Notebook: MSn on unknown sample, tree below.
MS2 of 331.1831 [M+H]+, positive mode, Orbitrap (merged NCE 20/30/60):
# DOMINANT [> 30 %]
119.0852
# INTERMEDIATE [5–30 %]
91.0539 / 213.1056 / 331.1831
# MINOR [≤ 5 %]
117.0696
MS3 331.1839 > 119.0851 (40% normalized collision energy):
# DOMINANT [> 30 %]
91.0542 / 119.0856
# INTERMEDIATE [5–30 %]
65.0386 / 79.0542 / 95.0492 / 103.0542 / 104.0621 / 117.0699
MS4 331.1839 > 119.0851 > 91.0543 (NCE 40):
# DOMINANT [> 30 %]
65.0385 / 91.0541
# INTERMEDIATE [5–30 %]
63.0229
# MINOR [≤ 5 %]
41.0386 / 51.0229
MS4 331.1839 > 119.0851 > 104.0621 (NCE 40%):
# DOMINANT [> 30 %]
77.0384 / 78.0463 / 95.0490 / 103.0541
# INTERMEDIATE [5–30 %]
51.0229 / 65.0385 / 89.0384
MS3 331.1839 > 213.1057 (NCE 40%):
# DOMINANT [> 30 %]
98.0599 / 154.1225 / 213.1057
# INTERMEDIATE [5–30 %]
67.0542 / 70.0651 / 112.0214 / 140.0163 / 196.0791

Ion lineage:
C19H27N2OS+ -(C10H16N2OS)-> C9H11+ -(C2H4)-> C7H7+
C19H27N2OS+ -(C10H16N2OS)-> C9H11+ -(CH3)-> C8H8+
C19H27N2OS+ -(C9H10)-> C10H17N2OS+
Which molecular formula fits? C19H26N2OS
Putative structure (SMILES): CCCCCc1c(C)[nH]c(SCc2cc(C)ccc2C)nc1=O
